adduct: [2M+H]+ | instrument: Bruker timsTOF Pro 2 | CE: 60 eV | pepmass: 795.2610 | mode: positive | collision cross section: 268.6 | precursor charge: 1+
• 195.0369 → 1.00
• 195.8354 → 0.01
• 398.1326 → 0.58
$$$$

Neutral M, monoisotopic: 397.1272. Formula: C18H21F2N3O3S.
